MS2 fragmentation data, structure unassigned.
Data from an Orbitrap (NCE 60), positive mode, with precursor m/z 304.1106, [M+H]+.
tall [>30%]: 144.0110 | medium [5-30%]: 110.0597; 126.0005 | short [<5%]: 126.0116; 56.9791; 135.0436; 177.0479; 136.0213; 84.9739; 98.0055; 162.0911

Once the [M+H]+ adduct is accounted for, M = 304.1106 - 1.0073 = 303.1033 Da.
5 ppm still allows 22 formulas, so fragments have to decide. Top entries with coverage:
C15H17N3O2S -2.7 ppm, 100%
C13H11F2N7 -3.6 ppm, 74%
C15H14FN3O3 +4.6 ppm, 86%
In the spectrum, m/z 126.0005 is attributed to C5H4NOS+ from C15H17N3O2S, which C15H14FN3O3 cannot reproduce.
The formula C15H17N3O2S best accounts for the observed fragments, at -2.7 ppm and RDBE 9.
Diagnostic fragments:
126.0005 C5H4NOS+, loss of C10H14N2O
110.0597 C6H8NO+, loss of C9H10N2OS
Note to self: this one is C1CC(Oc2ccc(C)cn2)CN1C(=O)c1csc(C)n1, C15H17N3O2S.
